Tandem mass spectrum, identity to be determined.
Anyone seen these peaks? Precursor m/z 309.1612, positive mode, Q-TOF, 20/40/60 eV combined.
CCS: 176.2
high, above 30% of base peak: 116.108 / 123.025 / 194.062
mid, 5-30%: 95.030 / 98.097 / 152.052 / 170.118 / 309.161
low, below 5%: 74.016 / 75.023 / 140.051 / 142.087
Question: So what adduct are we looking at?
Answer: [M+H]+
Question: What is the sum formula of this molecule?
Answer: C16H21FN2O3
Question: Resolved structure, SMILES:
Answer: c1(C(=O)NCCC(=O)N2CC(C)OC(C)C2)ccc(F)cc1
